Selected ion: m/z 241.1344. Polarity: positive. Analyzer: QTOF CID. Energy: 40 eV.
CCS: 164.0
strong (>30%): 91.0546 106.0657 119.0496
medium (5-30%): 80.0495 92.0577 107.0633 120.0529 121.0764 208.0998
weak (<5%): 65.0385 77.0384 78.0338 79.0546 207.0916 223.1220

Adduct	[M+H]+
Formula	C15H16N2O
Smiles	Cc1cccc(C(=O)NC(C)c2cccnc2)c1
